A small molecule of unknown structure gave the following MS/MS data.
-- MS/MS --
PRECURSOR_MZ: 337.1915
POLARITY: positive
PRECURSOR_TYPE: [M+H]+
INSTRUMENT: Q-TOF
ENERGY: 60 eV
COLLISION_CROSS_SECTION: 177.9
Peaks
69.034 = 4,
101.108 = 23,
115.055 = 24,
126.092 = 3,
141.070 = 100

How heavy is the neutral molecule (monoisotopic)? 336.1838. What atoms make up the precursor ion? C21H25N2O2+. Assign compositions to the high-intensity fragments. 141.070 C11H9+; 101.108 C5H13N2+; 69.034 C4H5O+. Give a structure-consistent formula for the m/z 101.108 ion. C5H13N2+. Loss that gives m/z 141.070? C10H16N2O2. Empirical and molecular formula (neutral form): C21H24N2O2. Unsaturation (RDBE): 11. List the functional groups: amide; benzene ring. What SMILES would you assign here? O=C(Cc1cccc2ccccc12)N1CCCN(C(=O)C2CC2)CC1. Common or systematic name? 1-(4-cyclopropanecarbonyl-1,4-diazepan-1-yl)-2-(naphthalen-1-yl)ethan-1-one.
